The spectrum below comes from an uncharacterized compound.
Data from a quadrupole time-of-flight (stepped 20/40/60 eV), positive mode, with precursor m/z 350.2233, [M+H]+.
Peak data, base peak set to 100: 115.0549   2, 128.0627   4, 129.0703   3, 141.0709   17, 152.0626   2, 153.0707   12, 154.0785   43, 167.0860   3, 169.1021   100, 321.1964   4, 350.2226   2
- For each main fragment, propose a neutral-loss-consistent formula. 321.1964 C21H25N2O+; 169.1021 C13H13+; 154.0785 C12H10+; 153.0707 C12H9+; 141.0709 C11H9+
- How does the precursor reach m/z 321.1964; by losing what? CH3N
- what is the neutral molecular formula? C22H27N3O
- What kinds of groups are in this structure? secondary amine, benzene ring, pyrazole
- Report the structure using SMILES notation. CCc1ccc2ccccc2c1CNCC1CCOC1c1ccnn1C
